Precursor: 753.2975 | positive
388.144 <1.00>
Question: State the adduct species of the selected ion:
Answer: [2M+Na]+
Question: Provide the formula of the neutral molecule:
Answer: C21H20FN3O2
Question: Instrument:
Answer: Bruker timsTOF Pro 2
Question: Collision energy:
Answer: 60 eV
Question: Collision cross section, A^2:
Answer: 279.9
